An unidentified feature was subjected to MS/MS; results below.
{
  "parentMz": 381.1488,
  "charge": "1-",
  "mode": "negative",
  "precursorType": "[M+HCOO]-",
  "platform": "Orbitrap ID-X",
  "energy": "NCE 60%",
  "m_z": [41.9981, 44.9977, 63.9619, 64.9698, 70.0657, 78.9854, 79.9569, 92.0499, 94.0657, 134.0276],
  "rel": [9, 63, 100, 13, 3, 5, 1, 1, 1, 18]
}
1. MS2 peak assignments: 134.0276 C4H8NO2S-, 78.9854 CH3O2S-, 64.9698 HO2S-, 63.9619 O2S-, 41.9981 CNO-
2. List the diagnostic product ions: 41.9981 = cyanate
3. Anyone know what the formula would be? C17H24N2O3S
4. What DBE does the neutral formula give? 7
5. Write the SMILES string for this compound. C1(C(NC(=O)N2CCS(=O)(=O)CC2)c2ccccc2)CCCC1
